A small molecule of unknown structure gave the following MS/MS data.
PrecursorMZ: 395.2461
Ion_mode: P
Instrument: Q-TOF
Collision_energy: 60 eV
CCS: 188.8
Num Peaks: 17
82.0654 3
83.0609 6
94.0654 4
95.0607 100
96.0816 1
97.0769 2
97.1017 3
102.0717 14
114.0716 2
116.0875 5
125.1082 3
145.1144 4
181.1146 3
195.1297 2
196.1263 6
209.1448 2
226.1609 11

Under [M+H]+, neutral M equals 395.2461 - 1.0073 = 394.2388 Da.
Mass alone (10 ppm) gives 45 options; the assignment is C20H31FN4O3, error +2.0 ppm, RDBE 7.
With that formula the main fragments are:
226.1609 C13H21FNO+, loss of C7H11N3O2
196.1263 C10H15FN3+, loss of C10H17NO3
102.0717 C5H9FN+, loss of C15H23N3O3
95.0607 C5H7N2+, loss of C15H25FN2O3
83.0609 C4H7N2+, loss of C16H25FN2O3
Portions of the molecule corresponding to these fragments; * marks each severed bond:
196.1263 *CC1CC(F)CN1Cc1nccn1C
95.0607 *Cc1nccn1C
83.0609 *c1nccn1C
Solution: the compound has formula C20H31FN4O3 and SMILES CN(CC1CC(F)CN1Cc1nccn1C)C(=O)C1(C(=O)O)CCCCCC1.
